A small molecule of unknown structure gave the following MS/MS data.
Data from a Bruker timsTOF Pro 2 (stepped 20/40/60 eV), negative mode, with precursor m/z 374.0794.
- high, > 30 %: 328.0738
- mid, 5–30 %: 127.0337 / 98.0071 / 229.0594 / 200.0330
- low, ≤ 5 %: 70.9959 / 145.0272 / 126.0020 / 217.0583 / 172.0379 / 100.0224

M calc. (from [M+HCOO]-): 374.0794 - 44.9982 = 329.0812 Da
Within 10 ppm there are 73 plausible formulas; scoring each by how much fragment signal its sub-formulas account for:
C14H14F3N3OS +0.7 ppm, 100%
C12H11N9OS +1.4 ppm, 100%
C9H9F6N7 -3.5 ppm, 100%
In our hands C14H14F3N3OS and C9H9F6N7 covered the product ions equally; we went with C14H14F3N3OS (+0.7 ppm, RDBE 8).
Fragments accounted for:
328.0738 C14H13F3N3OS-, loss of formic acid from the adduct (CH2O2)
229.0594 C10H8F3N2O-, loss of C5H7NO2S
200.0330 C9H5F3NO-, loss of C6H10N2O2S
145.0272 C7H4F3-, loss of C8H11N3O3S
127.0337 C5H7N2S-, loss of C10H8F3NO3
126.0020 C5H4NOS-, loss of C10H11F3N2O2
98.0071 C4H4NS-, loss of C11H11F3N2O3
Suggested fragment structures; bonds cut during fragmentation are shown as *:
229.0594 *CNC(=O)NCc1cccc(C(F)(F)F)c1
200.0330 *C(=O)NCc1cccc(C(F)(F)F)c1
145.0272 *c1cccc(C(F)(F)F)c1
127.0337 *NCc1scnc1C
The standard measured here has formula C14H14F3N3OS and structure Cc1ncsc1CNC(=O)NCc1cccc(C(F)(F)F)c1.
